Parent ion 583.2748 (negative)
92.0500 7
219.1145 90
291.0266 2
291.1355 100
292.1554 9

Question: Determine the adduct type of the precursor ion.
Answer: [2M-H]-
Question: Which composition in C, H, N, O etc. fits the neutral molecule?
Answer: C15H20N2O4
Question: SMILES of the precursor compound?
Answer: Cc1cccc(C(=O)N(CCC(=O)O)C2CCOCC2)n1
Question: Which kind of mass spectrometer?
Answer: Bruker timsTOF Pro 2
Question: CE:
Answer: 20/40/60 eV combined
Question: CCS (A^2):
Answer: 244.0
